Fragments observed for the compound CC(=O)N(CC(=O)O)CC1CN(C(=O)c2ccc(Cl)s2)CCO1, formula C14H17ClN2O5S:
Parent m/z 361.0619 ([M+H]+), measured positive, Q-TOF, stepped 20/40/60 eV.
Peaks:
112.077 4 C6H10NO+
114.056 5 C5H8NO2+
144.951 100 C5H2ClOS+
187.994 4 C7H7ClNOS+
188.978 8 C7H6ClO2S+
243.098 10 C10H15N2O5+
244.020 6 C10H11ClNO2S+
244.026 3
273.048 11 C11H14ClN2O2S+
315.057 3 C13H16ClN2O3S+
319.052 54 C12H16ClN2O4S+
361.064 14 C14H18ClN2O5S+
Collision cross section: 177.5
